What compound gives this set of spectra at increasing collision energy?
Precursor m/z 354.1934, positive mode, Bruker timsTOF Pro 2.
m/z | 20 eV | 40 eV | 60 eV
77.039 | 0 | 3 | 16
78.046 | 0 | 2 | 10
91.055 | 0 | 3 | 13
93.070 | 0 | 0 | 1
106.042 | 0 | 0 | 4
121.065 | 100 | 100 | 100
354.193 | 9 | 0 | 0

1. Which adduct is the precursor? [M+H]+
2. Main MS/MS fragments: 121.065 C8H9O+; 91.055 C7H7+; 78.046 C6H6+; 77.039 C6H5+
3. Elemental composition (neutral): C19H23N5O2
4. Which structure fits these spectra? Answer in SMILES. COc1ccc(Cn2ccc(NC(=O)N3CCC(C)(C#N)CC3)n2)cc1
